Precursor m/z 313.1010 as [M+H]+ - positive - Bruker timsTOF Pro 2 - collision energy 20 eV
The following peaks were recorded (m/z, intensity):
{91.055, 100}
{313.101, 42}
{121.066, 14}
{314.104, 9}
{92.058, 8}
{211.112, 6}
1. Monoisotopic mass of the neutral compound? 312.0932
2. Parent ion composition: C17H17N2O2S+
3. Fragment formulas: 121.066 C8H9O+; 91.055 C7H7+
4. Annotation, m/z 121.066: C8H9O+
5. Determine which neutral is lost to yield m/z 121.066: C9H8N2OS
6. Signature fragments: 91.055 = benzyl/tropylium
7. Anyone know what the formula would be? C17H16N2O2S
8. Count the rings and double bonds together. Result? 11
9. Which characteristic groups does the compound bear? methoxy, thioether, benzene ring
10. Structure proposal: COc1ccccc1Cc1nnc(SCc2ccccc2)o1
